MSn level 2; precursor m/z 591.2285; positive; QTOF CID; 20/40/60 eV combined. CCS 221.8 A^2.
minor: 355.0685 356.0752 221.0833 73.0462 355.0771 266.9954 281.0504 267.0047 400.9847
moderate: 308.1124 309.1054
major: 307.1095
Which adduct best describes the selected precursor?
[2M+Na]+
Predicted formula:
C13H20N2O3S
Calc. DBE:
5
